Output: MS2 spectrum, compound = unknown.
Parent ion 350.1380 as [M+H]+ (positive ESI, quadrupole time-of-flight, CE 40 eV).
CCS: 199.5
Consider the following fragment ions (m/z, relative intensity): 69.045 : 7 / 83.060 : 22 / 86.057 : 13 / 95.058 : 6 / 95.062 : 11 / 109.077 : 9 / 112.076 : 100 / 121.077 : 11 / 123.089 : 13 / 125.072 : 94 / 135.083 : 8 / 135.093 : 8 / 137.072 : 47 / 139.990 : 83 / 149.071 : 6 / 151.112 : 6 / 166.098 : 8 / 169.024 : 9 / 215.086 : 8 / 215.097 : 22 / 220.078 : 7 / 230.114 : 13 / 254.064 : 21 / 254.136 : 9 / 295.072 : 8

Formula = C16H20ClN5O2
Smiles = CN1CCOC(CNC(=O)c2ccncc2Cl)C1c1ccnn1C
Name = 3-chloro-N-{[(2S,3S)-4-methyl-3-(1-methyl-1H-pyrazol-5-yl)morpholin-2-yl]methyl}pyridine-4-carboxamide
